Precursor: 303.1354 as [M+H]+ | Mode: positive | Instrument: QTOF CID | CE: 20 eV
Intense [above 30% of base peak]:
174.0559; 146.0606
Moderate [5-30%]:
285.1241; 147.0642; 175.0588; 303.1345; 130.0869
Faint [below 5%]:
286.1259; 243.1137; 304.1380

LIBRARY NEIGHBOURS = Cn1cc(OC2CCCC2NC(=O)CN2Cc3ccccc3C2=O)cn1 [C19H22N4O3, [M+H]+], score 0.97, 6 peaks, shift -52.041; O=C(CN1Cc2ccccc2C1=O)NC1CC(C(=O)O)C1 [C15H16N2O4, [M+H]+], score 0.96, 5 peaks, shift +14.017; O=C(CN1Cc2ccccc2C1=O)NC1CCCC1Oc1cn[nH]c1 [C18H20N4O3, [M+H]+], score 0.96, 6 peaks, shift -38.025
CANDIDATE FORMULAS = C16H18F4O (-4.2 ppm), C16H18N2O4 (+4.9 ppm), C13H20ClFN4O (-9.4 ppm), C9H15FN8O3 (+10.0 ppm); 39 CHNOPSFCl formulas within 10 ppm
FORMULA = C16H18N2O4
FRAGMENTS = 285.1241 C16H17N2O3+, 174.0559 C10H8NO2+, 146.0606 C9H8NO+, 130.0869 C6H12NO2+
SMILES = O=C(O)CC1CCCN1C(=O)CN1Cc2ccccc2C1=O
